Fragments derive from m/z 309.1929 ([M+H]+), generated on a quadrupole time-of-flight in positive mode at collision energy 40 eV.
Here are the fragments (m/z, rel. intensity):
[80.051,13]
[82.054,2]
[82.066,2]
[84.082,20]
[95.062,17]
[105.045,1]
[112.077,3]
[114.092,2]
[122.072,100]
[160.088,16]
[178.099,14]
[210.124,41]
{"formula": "C15H24N4O3", "smiles": "CCc1nc(CN2CC(OC)CC2C(=O)N2CCCC2)no1"}
